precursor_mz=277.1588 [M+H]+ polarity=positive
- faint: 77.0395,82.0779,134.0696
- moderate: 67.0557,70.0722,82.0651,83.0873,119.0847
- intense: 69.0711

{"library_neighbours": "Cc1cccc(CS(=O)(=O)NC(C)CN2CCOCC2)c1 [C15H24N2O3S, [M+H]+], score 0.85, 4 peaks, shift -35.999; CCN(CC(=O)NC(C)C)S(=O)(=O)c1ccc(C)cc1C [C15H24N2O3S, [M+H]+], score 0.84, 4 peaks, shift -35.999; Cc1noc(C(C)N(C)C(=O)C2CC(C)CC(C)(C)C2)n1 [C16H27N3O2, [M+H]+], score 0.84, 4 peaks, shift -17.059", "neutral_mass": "276.1508", "formula": "C12H24N2O3S", "fragments": "119.0847 C9H11+; 83.0873 C6H11+; 82.0651 C5H8N+; 69.0711 C5H9+; 67.0557 C5H7+", "smiles": "CCC1CCC(C(=O)NCC(C)S(N)(=O)=O)CC1", "instrument": "Bruker timsTOF Pro 2", "collision_energy": "60 eV", "ccs": "166.9"}
